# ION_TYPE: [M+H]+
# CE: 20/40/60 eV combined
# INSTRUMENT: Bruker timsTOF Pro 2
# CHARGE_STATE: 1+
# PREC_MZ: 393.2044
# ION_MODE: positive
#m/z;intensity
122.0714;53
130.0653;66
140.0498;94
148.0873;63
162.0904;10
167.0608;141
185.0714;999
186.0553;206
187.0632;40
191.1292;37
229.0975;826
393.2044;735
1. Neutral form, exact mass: 392.1961
2. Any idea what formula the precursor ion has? C21H25N6O2+
3. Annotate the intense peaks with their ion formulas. 229.0975 C13H13N2O2+, 186.0553 C11H8NO2+, 185.0714 C11H9N2O+, 167.0608 C11H7N2+, 140.0498 C10H6N+
4. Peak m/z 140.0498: C10H6N+
5. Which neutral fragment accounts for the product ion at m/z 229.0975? C8H12N4
6. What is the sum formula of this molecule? C21H24N6O2
7. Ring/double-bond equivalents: 13
8. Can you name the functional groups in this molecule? amide; phenol; tertiary amine; aniline nitrogen; benzene ring; pyridine; piperazine
9. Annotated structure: Cc1c(C(=O)NCCN2CCN(c3ncccn3)CC2)c(O)nc2ccccc12
